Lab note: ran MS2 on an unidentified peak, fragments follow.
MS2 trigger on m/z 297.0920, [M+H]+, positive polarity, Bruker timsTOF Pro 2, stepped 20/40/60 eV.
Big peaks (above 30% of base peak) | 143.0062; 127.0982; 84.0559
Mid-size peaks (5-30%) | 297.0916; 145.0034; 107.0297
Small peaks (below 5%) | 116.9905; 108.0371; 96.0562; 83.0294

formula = C13H14ClFN4O
name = 2-(2-chloro-6-fluorophenyl)-N-methyl-N-[(1-methyl-1H-1,2,4-triazol-5-yl)methyl]acetamide
smiles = CN(Cc1ncnn1C)C(=O)Cc1c(F)cccc1Cl
